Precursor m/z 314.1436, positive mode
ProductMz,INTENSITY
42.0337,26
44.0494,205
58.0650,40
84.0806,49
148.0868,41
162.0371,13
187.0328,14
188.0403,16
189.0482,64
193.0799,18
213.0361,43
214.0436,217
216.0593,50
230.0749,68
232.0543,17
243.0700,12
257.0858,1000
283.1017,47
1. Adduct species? [M+H]+
2. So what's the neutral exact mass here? 313.1361
3. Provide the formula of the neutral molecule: C16H19N5S
4. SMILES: Cc1cc(C)c2c(n1)sc1c(N3CCN(C)CC3)ncnc12
5. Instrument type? Orbitrap ID-X
6. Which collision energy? 60% (normalized)
